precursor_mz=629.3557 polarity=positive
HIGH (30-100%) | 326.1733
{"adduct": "[2M+Na]+", "formula": "C18H25NO3", "precursor_ion": "C36H50N2NaO6+", "fragments": "326.1733 C18H25NNaO3+", "instrument": "Bruker timsTOF Pro 2", "collision_energy": "stepped 20/40/60 eV", "ccs": "241.7"}
